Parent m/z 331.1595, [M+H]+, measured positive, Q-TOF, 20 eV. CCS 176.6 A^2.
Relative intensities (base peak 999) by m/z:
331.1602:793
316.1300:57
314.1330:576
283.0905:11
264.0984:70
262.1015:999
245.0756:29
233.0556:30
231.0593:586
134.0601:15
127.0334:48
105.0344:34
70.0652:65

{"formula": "C17H22N4OS", "smiles": "CN(Cc1csc(CNC(=O)c2ccccc2)n1)C1CC(N)C1"}
